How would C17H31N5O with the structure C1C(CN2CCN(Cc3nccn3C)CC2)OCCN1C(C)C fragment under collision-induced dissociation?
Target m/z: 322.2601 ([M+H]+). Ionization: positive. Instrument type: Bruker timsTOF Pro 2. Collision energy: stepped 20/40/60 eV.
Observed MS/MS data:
- large (over 30%): 95.061,113.108,322.261
- medium (5 to 30%): 70.066,98.085,99.092
- small (up to 5%): 97.077,140.108,142.123,240.208
